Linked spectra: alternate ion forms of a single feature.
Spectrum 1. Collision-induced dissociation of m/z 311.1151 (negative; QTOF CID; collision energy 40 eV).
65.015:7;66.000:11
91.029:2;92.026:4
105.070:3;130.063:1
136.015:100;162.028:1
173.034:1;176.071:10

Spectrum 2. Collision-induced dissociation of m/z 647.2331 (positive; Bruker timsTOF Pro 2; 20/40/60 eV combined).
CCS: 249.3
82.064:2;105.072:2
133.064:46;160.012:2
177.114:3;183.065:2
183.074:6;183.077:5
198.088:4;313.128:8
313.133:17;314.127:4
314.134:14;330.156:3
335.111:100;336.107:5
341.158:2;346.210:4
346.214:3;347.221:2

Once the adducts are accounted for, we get 312.1224 from 311.1151 as [M-H]-; 312.1219 from 647.2331 as [2M+Na]+.
FORMULA	C16H16N4O3
FRAGMENTS	from the [M-H]- precursor, 136.015 C5H2N3O2-; 92.026 C4H2N3-; 65.015 C3HN2-
SMILES	c1(C(=O)NCCn2cc(C#N)c(=O)[nH]c2=O)ccc(C)c(C)c1
